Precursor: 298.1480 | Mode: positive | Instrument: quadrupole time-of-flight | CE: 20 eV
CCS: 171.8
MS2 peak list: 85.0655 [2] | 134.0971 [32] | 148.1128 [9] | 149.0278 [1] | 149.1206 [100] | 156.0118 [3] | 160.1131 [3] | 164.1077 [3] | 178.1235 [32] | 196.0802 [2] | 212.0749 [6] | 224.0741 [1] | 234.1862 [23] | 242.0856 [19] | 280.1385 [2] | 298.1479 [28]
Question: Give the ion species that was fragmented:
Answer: [M+H]+
Question: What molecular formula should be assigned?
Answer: C15H23NO3S
Question: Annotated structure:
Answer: CC(C)(C)c1ccc(NS(=O)(=O)CC2CCCO2)cc1
Question: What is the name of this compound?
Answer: N-(4-tert-butylphenyl)-1-(oxolan-2-yl)methanesulfonamide
